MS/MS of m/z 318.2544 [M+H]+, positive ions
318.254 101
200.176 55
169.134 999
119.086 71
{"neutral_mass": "317.2467", "formula": "C19H31N3O", "fragments": "200.176 C10H22N3O+, 169.134 C9H17N2O+, 119.086 C9H11+", "groups": "amide, tertiary amine, benzene ring, piperidine", "smiles": "CNC(=O)CN1CCC(CN(C)C(C)c2cccc(C)c2)CC1", "instrument": "Bruker timsTOF Pro 2", "collision_energy": "20 eV", "ccs": "173.7"}
